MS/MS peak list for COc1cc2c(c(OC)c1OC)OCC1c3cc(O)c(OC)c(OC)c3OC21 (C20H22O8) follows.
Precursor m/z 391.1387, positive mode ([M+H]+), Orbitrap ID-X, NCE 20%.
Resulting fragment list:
TALL (> 30 %)	197.081 [C10H13O4+]
MEDIUM (5–30 %)	183.066 [C9H11O4+]
SHORT (≤ 5 %)	207.066 [C11H11O4+]
